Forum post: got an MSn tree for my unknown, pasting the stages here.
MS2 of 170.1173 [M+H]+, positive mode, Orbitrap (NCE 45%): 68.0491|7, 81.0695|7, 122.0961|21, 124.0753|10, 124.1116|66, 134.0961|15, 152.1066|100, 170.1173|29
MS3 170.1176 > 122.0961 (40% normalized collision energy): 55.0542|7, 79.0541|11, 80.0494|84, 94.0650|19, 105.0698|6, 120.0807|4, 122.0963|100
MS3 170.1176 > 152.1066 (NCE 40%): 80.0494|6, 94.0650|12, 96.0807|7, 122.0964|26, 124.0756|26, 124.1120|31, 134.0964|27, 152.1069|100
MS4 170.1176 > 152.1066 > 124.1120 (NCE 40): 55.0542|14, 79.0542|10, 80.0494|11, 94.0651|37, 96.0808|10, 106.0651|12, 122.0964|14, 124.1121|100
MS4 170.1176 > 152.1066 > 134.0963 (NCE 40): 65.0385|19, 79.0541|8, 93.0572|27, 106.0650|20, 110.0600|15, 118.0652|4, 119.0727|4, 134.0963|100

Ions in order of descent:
C9H16NO2+ -(CH4O2)-> C8H12N+
C9H16NO2+ -(H2O)-> C9H14NO+ -(CO)-> C8H14N+
C9H16NO2+ -(H2O)-> C9H14NO+ -(H2O)-> C9H12N+
Question: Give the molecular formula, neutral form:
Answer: C9H15NO2
Question: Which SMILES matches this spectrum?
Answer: O=C(O)C1CC2CCCCN2C1
